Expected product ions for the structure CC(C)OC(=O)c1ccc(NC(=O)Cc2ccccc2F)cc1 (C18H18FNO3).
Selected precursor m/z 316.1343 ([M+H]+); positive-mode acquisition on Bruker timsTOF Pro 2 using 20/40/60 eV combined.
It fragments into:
**high, above 30% of base peak** 316.1351 [C18H19FNO3+]	274.0880 [C15H13FNO3+]	230.0980 [C14H13FNO+]	109.0453 [C7H6F+]	94.0655 [C6H8N+]
**mid, 5-30%** 120.0447 [C7H6NO+]	83.0292	77.0387 [C6H5+]
